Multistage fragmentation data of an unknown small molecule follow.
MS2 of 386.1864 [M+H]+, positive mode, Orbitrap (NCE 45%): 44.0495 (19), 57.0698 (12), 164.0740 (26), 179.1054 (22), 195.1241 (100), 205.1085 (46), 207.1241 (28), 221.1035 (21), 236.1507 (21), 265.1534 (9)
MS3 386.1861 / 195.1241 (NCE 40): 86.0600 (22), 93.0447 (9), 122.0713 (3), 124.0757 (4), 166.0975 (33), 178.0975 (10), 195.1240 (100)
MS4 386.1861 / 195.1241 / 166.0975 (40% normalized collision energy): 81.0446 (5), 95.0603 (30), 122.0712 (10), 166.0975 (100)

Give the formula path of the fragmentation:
C16H28N5O4S+, minus C7H13NO3S gives C9H15N4O+, minus CH3N gives C8H12N3O+
FORMULA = C16H27N5O4S
SMILES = CCCCS(=O)(=O)N(C)CC(=O)NCc1nccc(N2CCOCC2)n1
